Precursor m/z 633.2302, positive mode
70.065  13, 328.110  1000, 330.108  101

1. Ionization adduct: [2M+Na]+
2. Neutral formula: C15H19N3O2S
3. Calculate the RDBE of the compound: 8
4. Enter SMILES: CCc1nc(C2CCCN2C(=O)CCc2cccs2)no1
5. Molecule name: 1-[2-(5-ethyl-1,2,4-oxadiazol-3-yl)pyrrolidin-1-yl]-3-(thiophen-2-yl)propan-1-one
6. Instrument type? Bruker timsTOF Pro 2
7. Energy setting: 40 eV
8. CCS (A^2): 241.2
